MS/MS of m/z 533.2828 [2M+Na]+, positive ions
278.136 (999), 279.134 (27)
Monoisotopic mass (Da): 255.1471
Formula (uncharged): C13H21NO4
Can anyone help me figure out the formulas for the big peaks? 278.136 C13H21NNaO4+
Instrument: Bruker timsTOF Pro 2
CE: 20 eV
CCS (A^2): 221.7
